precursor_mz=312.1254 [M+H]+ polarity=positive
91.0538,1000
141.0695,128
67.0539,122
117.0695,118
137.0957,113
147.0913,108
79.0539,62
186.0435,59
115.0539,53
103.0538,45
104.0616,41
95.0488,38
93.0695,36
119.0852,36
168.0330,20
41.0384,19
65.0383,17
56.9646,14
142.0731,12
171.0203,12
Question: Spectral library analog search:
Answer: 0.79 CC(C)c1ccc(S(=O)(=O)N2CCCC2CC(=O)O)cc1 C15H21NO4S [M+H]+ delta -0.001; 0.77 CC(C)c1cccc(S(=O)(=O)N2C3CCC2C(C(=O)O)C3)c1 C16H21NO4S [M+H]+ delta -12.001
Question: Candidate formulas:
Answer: C9H22N5O3PS (+0.1 ppm), C16H22FNS2 (+1.1 ppm), C15H21NO4S (-3.2 ppm), C19H13N5 (+3.3 ppm), C11H14F5N5 (+3.8 ppm); 17 CHNOPSFCl formulas within 5 ppm
Question: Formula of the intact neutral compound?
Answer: C15H21NO4S
Question: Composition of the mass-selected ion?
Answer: C15H22NO4S+
Question: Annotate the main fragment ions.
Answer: 117.0695 C9H9+; 103.0538 C8H7+; 91.0538 C7H7+; 79.0539 C6H7+; 67.0539 C5H7+
Question: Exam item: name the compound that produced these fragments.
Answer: rac-(1R,3S)-3-[4-(propan-2-yl)benzenesulfonamido]cyclopentane-1-carboxylic acid
Question: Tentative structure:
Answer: CC(C)c1ccc(S(=O)(=O)NC2CCC(C(=O)O)C2)cc1
Question: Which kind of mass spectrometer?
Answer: Orbitrap ID-X
Question: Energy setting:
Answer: NCE 60
